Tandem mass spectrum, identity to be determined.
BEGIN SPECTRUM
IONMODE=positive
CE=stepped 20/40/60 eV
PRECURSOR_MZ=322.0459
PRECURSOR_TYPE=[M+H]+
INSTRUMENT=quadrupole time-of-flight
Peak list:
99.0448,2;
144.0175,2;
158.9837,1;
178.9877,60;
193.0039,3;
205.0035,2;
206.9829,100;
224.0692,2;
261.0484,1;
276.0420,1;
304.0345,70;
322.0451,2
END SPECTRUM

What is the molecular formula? C13H11ClF3NO3. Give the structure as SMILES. O=C(NC1CC(C(=O)O)C1)c1cc(C(F)(F)F)ccc1Cl.
